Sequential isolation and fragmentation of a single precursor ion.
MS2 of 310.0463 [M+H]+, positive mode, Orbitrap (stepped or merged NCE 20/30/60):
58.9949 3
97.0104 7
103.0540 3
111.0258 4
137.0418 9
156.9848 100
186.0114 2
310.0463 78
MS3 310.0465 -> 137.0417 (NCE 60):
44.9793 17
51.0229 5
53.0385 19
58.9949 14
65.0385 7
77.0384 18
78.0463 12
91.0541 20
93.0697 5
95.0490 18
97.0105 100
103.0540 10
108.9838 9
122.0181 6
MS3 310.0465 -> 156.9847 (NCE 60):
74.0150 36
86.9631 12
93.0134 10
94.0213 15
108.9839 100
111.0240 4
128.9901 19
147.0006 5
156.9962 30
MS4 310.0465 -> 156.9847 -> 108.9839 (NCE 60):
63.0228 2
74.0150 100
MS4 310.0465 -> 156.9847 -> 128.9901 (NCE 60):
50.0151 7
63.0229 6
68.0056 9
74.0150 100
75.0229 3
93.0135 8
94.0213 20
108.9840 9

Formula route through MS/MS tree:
C15H14ClFNOS+ -(C7H5ClFNO)-> C8H9S+
C15H14ClFNOS+ -(C8H11NS)-> C7H3ClFO+ -(CHFO)-> C6H2Cl+
C15H14ClFNOS+ -(C8H11NS)-> C7H3ClFO+ -(CO)-> C6H3ClF+
formula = C15H13ClFNOS
smiles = Clc1cc(F)ccc1C(=O)N1CCC(c2cccs2)C1
